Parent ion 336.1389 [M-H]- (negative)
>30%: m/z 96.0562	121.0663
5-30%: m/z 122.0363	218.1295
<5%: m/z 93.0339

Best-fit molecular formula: C16H23N3O3S. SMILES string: Cc1cc(NC(=O)CC2=CCCCC2)n(C2CCS(=O)(=O)C2)n1. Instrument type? Bruker timsTOF Pro 2. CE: 40 eV. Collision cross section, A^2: 193.7.
